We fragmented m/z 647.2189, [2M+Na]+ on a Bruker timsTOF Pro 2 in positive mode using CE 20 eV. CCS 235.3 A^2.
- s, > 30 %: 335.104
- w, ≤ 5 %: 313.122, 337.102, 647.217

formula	C14H20N2O4S
fragments	335.104 C14H20N2NaO4S+
